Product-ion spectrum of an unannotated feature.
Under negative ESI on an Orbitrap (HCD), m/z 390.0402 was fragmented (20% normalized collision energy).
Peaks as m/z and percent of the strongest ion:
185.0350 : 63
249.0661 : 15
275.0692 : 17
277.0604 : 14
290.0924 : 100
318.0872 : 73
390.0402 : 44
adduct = [M-H]-
neutral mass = 391.0490
fragments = 318.0872 C18H12N3O3-; 290.0924 C17H12N3O2-
formula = C18H15Cl2N3O3
rdbe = 12
groups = amide, aniline nitrogen, benzene ring, aryl chloride
smiles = Cc1noc(C)c1-c1cc(Cl)c(Nc2ccccc2C(=O)NO)c(Cl)c1
